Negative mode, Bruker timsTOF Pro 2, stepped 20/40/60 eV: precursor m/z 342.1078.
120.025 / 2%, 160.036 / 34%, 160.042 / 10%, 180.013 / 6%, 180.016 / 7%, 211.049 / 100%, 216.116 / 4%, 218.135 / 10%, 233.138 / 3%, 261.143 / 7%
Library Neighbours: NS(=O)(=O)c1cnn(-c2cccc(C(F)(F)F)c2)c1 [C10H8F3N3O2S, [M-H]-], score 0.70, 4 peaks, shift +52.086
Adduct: [M-H]-
Neutral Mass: 343.1144
Candidate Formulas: C15H16F3N3O3 (+2.0 ppm), C18H13N7O (-9.0 ppm), C13H15F6N3O (+9.2 ppm), C20H16F3NO (-9.7 ppm); 72 CHNOPSFCl formulas within 10 ppm
Formula: C15H16F3N3O3
Precursor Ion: C15H15F3N3O3-
Fragments: 211.049 C10H6F3N2-
Smiles: COCC(CO)NC(=O)c1ccn(-c2cccc(C(F)(F)F)c2)n1
Name: N-(1-hydroxy-3-methoxypropan-2-yl)-1-[3-(trifluoromethyl)phenyl]-1H-pyrazole-3-carboxamide
